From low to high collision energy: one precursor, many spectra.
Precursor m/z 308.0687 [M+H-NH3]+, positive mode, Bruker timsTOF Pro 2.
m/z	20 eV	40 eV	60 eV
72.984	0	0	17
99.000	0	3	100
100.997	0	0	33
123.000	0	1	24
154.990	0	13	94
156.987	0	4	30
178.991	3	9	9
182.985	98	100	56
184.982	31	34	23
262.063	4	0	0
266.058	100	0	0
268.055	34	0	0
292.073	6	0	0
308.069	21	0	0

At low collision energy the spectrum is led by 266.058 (C13H13ClNO3+); at high energy, 99.000 (C5H4Cl+) takes over.
Question: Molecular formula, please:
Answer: C15H17ClN2O4
Question: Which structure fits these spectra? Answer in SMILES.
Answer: NC(=O)CC1CCCCN1C(=O)c1cc(Cl)c2c(c1)OCO2
